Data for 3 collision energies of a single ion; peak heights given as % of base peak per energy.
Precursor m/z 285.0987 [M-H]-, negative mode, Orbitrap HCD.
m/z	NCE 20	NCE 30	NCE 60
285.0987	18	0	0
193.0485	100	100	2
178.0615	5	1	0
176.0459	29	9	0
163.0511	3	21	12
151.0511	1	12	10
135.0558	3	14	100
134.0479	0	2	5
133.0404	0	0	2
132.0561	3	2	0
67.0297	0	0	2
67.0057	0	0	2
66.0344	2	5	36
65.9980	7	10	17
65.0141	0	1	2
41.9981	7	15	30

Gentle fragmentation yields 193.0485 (C8H7N3O3-) as the main ion, while stronger fragmentation makes 135.0558 (C7H7N2O-) the main ion.
Fragment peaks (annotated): 193.0485 C8H7N3O3-, 176.0459 C8H6N3O2-, 163.0511 C8H7N2O2-, 151.0511 C7H7N2O2-, 135.0558 C7H7N2O-, 41.9981 CNO-
Which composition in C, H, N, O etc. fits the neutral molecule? C14H14N4O3
Proposed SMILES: O=C(NOCc1cccnc1)c1cc(=O)[nH]c(C2CC2)n1
